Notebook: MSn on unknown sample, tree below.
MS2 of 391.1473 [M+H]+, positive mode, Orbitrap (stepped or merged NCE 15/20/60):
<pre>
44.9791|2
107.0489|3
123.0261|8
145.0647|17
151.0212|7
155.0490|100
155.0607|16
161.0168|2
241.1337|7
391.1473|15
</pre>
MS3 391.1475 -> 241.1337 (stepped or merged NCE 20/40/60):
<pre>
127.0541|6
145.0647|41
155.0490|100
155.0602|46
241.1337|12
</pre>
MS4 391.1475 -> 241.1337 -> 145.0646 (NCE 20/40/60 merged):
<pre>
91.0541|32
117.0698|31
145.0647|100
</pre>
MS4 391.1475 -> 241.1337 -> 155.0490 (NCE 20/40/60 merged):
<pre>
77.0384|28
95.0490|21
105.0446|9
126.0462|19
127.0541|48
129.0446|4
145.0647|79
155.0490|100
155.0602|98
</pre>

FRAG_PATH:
C23H23N2O2S+ -(C8H6OS)-> C15H17N2O+ -(C4H10N2)-> C11H7O+
Formula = C23H22N2O2S
Smiles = O=C(c1cccc2ccccc12)N1CCN(C(=O)C2CC2c2cccs2)CC1
